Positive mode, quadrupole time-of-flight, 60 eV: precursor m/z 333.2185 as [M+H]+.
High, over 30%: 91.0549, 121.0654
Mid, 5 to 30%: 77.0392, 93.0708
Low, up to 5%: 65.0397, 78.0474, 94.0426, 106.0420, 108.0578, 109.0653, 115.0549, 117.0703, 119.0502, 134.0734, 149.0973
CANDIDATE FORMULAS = C16H29FN2O4 (+0.3 ppm), C19H28N2O3 (+3.7 ppm), C24H28O (-8.4 ppm); 19 CHNOPSFCl formulas within 10 ppm
FORMULA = C19H28N2O3
FRAGMENTS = 121.0654 C8H9O+; 93.0708 C7H9+; 91.0549 C7H7+; 77.0392 C6H5+
DIAGNOSTIC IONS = 91.0549 = benzyl/tropylium, 77.0392 = phenyl
NAME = 3-{7,7-dimethyl-2-oxabicyclo[3.2.0]heptan-6-yl}-1-[1-(2-methoxyphenyl)propyl]urea
SMILES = CCC(NC(=O)NC1C2CCOC2C1(C)C)c1ccccc1OC
